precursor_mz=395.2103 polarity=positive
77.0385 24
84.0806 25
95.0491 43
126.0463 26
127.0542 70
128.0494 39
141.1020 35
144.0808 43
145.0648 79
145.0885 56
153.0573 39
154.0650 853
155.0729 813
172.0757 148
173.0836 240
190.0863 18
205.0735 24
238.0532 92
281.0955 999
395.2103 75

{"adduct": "[M+H]+", "formula": "C19H30N4O3S", "diagnostic_ions": "84.0806 = tetrahydropyridinium (piperidine type)", "groups": "amide; secondary amine; aniline nitrogen; sulfonamide; benzene ring; piperidine; pyrrolidine", "smiles": "N1(C(=O)c2cc(S(=O)(=O)N(C)C)ccc2N2CCCC2)CCCC(NC)C1", "instrument": "Orbitrap ID-X, MSn scans merged into one pseudo-MS2", "collision_energy": "stepped or merged NCE 20/30/40/60"}
